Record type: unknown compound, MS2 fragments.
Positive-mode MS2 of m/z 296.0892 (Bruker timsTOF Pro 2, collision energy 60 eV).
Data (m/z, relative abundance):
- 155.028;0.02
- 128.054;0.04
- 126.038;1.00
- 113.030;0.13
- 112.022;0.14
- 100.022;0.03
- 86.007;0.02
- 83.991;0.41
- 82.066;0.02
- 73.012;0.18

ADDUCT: [M+H]+
FRAGMENTS: 128.054 C6H10NS+; 126.038 C6H8NS+; 113.030 C5H7NS+; 112.022 C5H6NS+; 83.991 C3H2NS+
FORMULA: C13H17N3OS2
RDBE: 7
SMILES: Cc1csc(C(C)NC(=O)c2cnc(C(C)C)s2)n1
